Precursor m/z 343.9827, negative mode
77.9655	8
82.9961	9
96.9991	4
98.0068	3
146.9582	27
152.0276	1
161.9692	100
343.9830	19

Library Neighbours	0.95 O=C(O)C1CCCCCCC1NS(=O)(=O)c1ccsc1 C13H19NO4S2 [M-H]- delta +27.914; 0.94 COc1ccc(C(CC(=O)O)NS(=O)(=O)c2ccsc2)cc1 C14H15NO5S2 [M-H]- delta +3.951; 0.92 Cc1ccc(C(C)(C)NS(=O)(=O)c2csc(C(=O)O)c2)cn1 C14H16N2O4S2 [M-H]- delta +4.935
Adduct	[M-H]-
Candidate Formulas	C12H4N5O6P (+0.2 ppm), C13H12ClNO4S2 (+1.0 ppm), C12H7ClF2N3O3P (+5.3 ppm), C11H15Cl2FNO2PS (-6.5 ppm), C15H6ClFN3O2P (+8.6 ppm); 99 CHNOPSFCl formulas within 10 ppm
Formula	C13H12ClNO4S2
Precursor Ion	C13H11ClNO4S2-
Fragments	161.9692 C4H4NO2S2-, 146.9582 C4H3O2S2-, 82.9961 C4H3S-, 77.9655 NO2S-
Groups	carboxylic acid, sulfonamide, benzene ring, thiophene, aryl chloride
Smiles	OC(=O)CC(NS(=O)(=O)c1ccsc1)c1cccc(Cl)c1
Instrument	Bruker timsTOF Pro 2
Collision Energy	20/40/60 eV combined
Ccs	170.5
